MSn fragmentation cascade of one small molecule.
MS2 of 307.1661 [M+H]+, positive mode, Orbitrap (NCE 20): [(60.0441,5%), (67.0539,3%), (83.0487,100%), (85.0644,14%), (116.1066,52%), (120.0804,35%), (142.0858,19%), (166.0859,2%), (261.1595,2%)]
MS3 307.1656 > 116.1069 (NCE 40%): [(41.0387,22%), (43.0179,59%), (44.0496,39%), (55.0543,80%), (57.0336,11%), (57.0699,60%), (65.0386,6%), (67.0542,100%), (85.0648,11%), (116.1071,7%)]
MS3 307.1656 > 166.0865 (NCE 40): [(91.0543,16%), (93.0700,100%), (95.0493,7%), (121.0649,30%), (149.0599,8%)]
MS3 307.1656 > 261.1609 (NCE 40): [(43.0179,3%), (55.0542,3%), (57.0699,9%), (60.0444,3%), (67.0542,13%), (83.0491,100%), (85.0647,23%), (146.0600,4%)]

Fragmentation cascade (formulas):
C16H23N2O4+ -(C10H9NO3)-> C6H14NO+
C16H23N2O4+ -(C7H11NO2)-> C9H12NO2+
C16H23N2O4+ -(CH2O2)-> C15H21N2O2+
Question: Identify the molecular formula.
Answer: C16H22N2O4
Question: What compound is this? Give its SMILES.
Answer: N(C)(C(=O)NC(C(=O)O)c1cccc(C)c1)C1CCOCC1
